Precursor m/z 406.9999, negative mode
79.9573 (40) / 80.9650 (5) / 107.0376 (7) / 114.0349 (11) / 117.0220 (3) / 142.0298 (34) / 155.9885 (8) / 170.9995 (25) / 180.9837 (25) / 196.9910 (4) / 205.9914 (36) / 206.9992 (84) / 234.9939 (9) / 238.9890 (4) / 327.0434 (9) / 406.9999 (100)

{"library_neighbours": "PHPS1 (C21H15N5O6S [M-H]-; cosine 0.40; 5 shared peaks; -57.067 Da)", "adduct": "[M-H]-", "formula": "C16H12N2O7S2", "fragments": "327.0434 C16H11N2O4S-, 155.9885 C6H4O3S-, 80.9650 HO3S-, 79.9573 O3S-", "neutral_losses": "O3S (sulfur trioxide) to 327.0434", "groups": "phenol; sulfonic acid; benzene ring", "name": "Food Yellow 3 free acid", "smiles": "O=S(=O)(O)c1ccc(N=Nc2c(O)ccc3cc(S(=O)(=O)O)ccc23)cc1", "instrument": "Orbitrap ID-X, MSn scans merged into one pseudo-MS2", "collision_energy": "NCE 20/40/45/60 merged"}
